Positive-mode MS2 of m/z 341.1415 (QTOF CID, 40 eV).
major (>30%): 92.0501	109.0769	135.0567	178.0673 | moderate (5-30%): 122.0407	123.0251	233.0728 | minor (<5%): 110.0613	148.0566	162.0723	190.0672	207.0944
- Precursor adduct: [M+H]+
- What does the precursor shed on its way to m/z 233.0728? C6H8N2
- What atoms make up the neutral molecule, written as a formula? C18H17FN4O2
- Canonical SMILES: O=C(NCCc1coc(-c2ccc(F)cc2)n1)NCc1ccccn1
